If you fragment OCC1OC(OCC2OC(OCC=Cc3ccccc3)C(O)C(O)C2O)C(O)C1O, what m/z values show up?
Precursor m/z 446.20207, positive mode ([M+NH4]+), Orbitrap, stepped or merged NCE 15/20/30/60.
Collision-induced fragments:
57.03331 ... 0.02
91.05402 ... 0.03
115.05407 ... 0.10
117.06967 ... 1.00
133.04937 ... 0.02
150.07601 ... 0.02
